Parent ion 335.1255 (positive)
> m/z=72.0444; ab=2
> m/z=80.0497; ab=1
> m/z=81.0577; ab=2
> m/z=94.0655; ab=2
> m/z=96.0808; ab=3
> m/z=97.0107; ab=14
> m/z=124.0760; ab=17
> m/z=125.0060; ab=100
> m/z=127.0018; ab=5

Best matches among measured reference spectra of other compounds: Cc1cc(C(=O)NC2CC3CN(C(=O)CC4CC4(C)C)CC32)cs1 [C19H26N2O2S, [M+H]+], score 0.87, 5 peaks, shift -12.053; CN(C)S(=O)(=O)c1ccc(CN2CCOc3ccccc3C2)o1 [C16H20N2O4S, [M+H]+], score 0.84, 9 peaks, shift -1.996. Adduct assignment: [M+H]+. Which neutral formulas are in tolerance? C17H22N2OS2 (+2.6 ppm), C11H24FO8P (-3.2 ppm), C16H24ClFO2S (+3.8 ppm), C19H23ClOS (+7.2 ppm), C17H19FN2O2S (+9.3 ppm); 76 CHNOPSFCl formulas within 10 ppm. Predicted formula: C17H22N2OS2. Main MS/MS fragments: 125.0060 C6H5OS+, 97.0107 C5H5S+. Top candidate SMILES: Cc1ccc(C(=O)NC(C)C(c2cccs2)N2CCCC2)s1. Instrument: Bruker timsTOF Pro 2. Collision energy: 60 eV. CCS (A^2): 177.0.
